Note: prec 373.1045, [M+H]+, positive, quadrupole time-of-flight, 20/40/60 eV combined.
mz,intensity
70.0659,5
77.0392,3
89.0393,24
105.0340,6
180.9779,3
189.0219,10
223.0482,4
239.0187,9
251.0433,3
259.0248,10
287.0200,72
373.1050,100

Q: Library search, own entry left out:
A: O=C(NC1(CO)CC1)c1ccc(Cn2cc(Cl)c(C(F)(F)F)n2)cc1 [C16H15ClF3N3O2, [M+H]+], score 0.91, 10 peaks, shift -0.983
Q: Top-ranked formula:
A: C16H16ClF3N4O
Q: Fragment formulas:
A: 287.0200 C12H7ClF3N2O+, 259.0248 C11H7ClF3N2+, 239.0187 C11H6ClF2N2+, 223.0482 C11H6F3N2+, 189.0219 C10H6ClN2+, 180.9779 C5HClF3N2+, 105.0340 C7H5O+, 70.0659 C4H8N+
Q: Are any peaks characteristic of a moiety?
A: 105.0340 = benzoyl; 70.0659 = pyrrolinium (proline/pyrrolidine immonium)
Q: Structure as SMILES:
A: O=C(NC1CCNC1)c1ccc(Cn2cc(Cl)c(C(F)(F)F)n2)cc1
